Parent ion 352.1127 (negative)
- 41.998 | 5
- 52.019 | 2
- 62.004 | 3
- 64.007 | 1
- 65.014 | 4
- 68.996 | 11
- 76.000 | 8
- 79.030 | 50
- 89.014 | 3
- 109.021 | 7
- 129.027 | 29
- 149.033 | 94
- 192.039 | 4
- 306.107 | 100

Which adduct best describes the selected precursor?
[M+HCOO]-
Formulas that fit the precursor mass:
C12H16F3N3O3 (+0.4 ppm), C9H21Cl2F2N5 (+0.9 ppm), C10H18F5N3S (+1.1 ppm); 18 CHNOPSFCl formulas within 5 ppm
What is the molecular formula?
C12H16F3N3O3
Q: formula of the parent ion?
C13H17F3N3O5-
Which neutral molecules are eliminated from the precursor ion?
CH2O2 (formic acid from the adduct) to 306.107
Structure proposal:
FC(F)(F)c1[nH]nc(C(=O)NC2(CCO)CCOC2)c1C
Instrument:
Orbitrap ID-X, MSn scans merged into one pseudo-MS2
Which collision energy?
stepped or merged NCE 15/20/40/60
